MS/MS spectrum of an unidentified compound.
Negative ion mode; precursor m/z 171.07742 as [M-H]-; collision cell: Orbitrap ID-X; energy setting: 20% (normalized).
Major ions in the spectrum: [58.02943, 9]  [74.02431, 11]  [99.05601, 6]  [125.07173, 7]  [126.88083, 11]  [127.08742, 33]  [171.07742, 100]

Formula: C7H12N2O3
Smiles: O=C(O)CNC(=O)C1CCCN1
Name: H-pro-gly-oh
Reported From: Homo sapiens
